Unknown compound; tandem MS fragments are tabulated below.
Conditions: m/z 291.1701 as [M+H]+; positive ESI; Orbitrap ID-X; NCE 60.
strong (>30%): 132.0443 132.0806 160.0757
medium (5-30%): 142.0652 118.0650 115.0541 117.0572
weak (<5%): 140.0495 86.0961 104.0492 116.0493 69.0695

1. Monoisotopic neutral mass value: 290.1630
2. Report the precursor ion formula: C16H23N2O3+
3. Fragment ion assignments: 160.0757 C10H10NO+; 142.0652 C10H8N+; 132.0806 C9H10N+; 132.0443 C8H6NO+; 118.0650 C8H8N+; 117.0572 C8H7N+; 115.0541 C9H7+
4. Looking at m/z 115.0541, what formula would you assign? C9H7+
5. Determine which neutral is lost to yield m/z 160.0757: C6H13NO2
6. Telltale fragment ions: 86.0961 = leucine/isoleucine immonium
7. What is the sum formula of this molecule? C16H22N2O3
8. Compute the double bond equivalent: 7
9. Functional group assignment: carboxylic acid, urea, benzene ring
10. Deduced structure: CCC(C)C(NC(=O)N1CCCc2ccccc21)C(=O)O
